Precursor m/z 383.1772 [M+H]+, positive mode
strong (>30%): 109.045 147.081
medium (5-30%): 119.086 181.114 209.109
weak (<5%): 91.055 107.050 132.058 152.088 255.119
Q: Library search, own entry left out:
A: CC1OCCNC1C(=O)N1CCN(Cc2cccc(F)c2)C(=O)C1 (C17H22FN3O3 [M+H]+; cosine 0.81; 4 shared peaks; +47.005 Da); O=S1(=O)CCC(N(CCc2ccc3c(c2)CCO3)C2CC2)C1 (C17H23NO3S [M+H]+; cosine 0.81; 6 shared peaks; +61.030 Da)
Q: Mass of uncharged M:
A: 382.1693
Q: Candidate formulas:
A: C9H22F4N8O4 (-0.2 ppm), C22H23FN2O3 (+1.7 ppm), C19H30ClF3S (-2.5 ppm), C10H23F5N8S (+3.3 ppm), C14H22N8O5 (-3.6 ppm); 89 CHNOPSFCl formulas within 10 ppm
Q: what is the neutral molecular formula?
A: C22H23FN2O3
Q: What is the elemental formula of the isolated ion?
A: C22H24FN2O3+
Q: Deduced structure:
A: O=C1CN(C(=O)C2CCCc3c(O)cccc32)CCN1Cc1cccc(F)c1
Q: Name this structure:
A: 1-[(3-fluorophenyl)methyl]-4-(5-hydroxy-1,2,3,4-tetrahydronaphthalene-1-carbonyl)piperazin-2-one
Q: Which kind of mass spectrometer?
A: Bruker timsTOF Pro 2
Q: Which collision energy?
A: 40 eV
Q: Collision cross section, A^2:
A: 191.9
